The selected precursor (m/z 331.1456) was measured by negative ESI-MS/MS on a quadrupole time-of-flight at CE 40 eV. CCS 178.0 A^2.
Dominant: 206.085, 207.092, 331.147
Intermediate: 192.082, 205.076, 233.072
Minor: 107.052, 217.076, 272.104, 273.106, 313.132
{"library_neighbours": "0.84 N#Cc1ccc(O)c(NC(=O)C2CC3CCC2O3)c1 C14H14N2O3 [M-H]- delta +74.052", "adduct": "[M-H]-", "candidate_formulas": "C15H25ClF4O (-0.4 ppm), C8H19F3N8O3 (-1.0 ppm), C21H20N2O2 (+1.2 ppm), C15H28ClF3S (-7.1 ppm); 52 CHNOPSFCl formulas within 10 ppm", "formula": "C21H20N2O2", "rdbe": "13", "smiles": "c1ccc(-c2[nH]c3ccccc3c2NC(=O)C2CC3CCC2O3)cc1"}
